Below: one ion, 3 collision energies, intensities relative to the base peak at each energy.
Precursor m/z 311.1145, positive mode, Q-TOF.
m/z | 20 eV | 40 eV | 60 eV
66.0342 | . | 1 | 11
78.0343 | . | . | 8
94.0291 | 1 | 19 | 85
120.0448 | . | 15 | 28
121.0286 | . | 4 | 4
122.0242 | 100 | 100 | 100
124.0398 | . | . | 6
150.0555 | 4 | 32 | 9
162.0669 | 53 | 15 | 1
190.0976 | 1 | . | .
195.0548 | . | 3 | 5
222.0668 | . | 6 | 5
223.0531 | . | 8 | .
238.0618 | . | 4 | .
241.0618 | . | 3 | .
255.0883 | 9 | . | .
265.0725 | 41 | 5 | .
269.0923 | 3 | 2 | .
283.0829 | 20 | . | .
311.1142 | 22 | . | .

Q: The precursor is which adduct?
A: [M+H]+
Q: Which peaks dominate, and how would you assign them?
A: 283.0829 C14H11N4O3+, 265.0725 C14H9N4O2+, 162.0669 C8H8N3O+, 150.0555 C8H8NO2+, 122.0242 C6H4NO2+, 120.0448 C7H6NO+, 94.0291 C5H4NO+, 66.0342 C4H4N+
Q: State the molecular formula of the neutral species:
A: C16H14N4O3
Q: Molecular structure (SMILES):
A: CCOc1ncccc1C(=O)Nc1ccc(-c2nnco2)cc1
